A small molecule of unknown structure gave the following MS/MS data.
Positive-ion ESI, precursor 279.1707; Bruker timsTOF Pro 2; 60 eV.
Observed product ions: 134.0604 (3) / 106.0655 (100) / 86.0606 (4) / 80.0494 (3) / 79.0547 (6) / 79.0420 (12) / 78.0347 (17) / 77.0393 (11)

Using [M+H]+, the arithmetic 279.1707 - 1.0073 gives 278.1634 Da for M.
Formula: C15H22N2O3, +1.4 ppm, RDBE 6 (one of 12 candidates at 10 ppm).
Observed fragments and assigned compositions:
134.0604 C8H8NO+, loss of C7H15NO2
106.0655 C7H8N+, loss of C8H15NO3
86.0606 C4H8NO+, loss of C11H15NO2
80.0494 C5H6N+, loss of C10H17NO3
79.0547 C6H7+, loss of C9H16N2O3
79.0420 C5H5N+, loss of C10H18NO3
78.0347 C5H4N+, loss of C10H19NO3
77.0393 C6H5+, loss of C9H18N2O3
Annotation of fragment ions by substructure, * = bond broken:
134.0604 *C(=O)C(C)c1cccnc1
106.0655 *C(C)c1cccnc1
86.0606 *C1COCCN1*
80.0494 *c1cccnc1
The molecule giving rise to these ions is COCCC1COCCN1C(=O)C(C)c1cccnc1 (C15H22N2O3).
